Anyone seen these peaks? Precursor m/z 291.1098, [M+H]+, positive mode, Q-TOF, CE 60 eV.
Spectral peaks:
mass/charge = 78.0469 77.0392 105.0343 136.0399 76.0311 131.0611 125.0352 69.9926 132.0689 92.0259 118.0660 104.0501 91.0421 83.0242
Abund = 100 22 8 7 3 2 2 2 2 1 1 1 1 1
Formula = C13H14N4O4
Smiles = Cc1cc(NC(=O)N(C)Cc2ccccc2[N+](=O)[O-])no1
